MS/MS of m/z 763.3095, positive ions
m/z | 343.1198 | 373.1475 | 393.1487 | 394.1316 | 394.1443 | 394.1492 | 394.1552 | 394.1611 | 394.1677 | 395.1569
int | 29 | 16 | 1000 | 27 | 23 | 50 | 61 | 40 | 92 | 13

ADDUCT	[2M+Na]+
FORMULA	C20H20F2N4O
RDBE	12
INSTRUMENT	Bruker timsTOF Pro 2
COLLISION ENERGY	40 eV
CCS	269.6
